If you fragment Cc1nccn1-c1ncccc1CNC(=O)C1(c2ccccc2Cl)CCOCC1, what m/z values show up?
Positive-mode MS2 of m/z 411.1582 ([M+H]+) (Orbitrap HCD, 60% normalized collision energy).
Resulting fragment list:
Mass: 108.0440 125.0149 129.0696 130.0774 131.0600 139.0306 142.0774 151.0306 158.0710 165.0463 172.0868 189.1134
intensity: 25 100 26 48 40 33 24 32 49 46 24 14
assignment: [C6H6NO+] [C7H6Cl+] [C10H9+] [C10H10+] - [C8H8Cl+] [C11H10+] [C9H8Cl+] [C9H8N3+] [C10H10Cl+] [C10H10N3+] [C10H13N4+]
